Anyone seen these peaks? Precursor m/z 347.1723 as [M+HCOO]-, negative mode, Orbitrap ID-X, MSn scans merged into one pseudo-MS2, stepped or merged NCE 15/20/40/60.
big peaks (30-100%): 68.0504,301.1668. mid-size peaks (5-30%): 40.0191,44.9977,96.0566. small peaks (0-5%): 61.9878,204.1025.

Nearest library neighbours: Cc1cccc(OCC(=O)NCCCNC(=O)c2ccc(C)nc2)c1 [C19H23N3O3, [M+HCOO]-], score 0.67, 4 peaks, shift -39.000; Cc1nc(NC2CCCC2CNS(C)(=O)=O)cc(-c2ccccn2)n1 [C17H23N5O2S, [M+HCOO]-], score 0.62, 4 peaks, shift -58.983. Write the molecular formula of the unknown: C16H22N4O2. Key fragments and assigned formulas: 301.1668 C16H21N4O2-, 96.0566 C4H6N3-, 40.0191 C2H2N-. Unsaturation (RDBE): 8. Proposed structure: CCn1nncc1C(=O)NC(C)c1ccc(OC(C)C)cc1.
